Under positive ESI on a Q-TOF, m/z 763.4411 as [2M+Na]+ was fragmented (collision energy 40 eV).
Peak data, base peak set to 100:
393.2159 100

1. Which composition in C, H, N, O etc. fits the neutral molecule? C22H30N2O3
2. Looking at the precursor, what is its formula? C44H60N4NaO6+
3. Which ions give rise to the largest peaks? 393.2159 C22H30N2NaO3+
